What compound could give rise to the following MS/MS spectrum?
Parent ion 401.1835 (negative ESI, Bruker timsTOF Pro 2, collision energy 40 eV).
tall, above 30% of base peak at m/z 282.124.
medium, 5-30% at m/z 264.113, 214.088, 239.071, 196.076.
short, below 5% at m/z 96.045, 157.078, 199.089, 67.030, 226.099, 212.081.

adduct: [M+CH3COO]-
formula: C18H22N4O3
smiles: CNC(=O)c1ccc(CN(CC(=O)Nc2cc(C)on2)C2CC2)cc1
name: 4-{[cyclopropyl({[(5-methyl-1,2-oxazol-3-yl)carbamoyl]methyl})amino]methyl}-N-methylbenzamide
